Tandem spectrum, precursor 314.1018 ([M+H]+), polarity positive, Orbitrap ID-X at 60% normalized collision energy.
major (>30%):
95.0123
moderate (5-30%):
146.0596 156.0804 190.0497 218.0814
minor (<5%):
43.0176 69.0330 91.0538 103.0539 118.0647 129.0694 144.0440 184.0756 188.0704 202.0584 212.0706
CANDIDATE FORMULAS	C17H15NO5 (-1.6 ppm), C11H16N5O4P (+1.7 ppm), C10H18ClF2N5S (+1.8 ppm), C10H12FN7O4 (+3.3 ppm), C10H21ClN3O4P (-4.1 ppm); 25 CHNOPSFCl formulas within 5 ppm
FORMULA	C17H15NO5
FRAGMENTS	218.0814 C12H12NO3+; 190.0497 C10H8NO3+; 146.0596 C9H8NO+; 95.0123 C5H3O2+
SMILES	c1(NC(=O)c2ccco2)ccc2oc(C(=O)OCC)c(C)c2c1
